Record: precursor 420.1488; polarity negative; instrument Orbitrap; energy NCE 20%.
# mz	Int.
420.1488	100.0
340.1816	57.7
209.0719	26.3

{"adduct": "[M+Cl]-", "neutral_mass": "385.1802", "candidate_formulas": "C15H25FN7O2P (+0.7 ppm), C21H24FN3O3 (-2.0 ppm), C12H26F2N7O3P (-2.3 ppm); 40 CHNOPSFCl formulas within 5 ppm", "formula": "C21H24FN3O3", "fragments": "340.1816 C20H23FN3O-", "smiles": "CC(C)(C)c1ccc(NC(=O)NCC2CN(c3ccc(F)cc3)C(=O)O2)cc1"}
